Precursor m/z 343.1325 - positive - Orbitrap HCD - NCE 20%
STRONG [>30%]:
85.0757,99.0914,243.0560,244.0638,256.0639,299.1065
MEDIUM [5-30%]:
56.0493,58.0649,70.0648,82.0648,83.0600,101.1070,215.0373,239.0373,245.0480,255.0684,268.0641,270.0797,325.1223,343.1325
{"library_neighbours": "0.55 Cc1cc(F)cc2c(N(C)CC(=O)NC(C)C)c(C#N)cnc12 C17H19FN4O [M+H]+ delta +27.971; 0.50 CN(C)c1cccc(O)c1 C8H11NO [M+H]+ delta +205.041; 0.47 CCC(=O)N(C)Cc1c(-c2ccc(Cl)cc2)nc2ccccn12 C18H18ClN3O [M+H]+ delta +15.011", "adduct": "[M+H]+", "neutral_mass": "342.1247", "formula": "C18H19ClN4O", "smiles": "C[N+]1([O-])CCN(C2=Nc3cc(Cl)ccc3Nc3ccccc32)CC1", "name": "Clozapine N-oxide"}
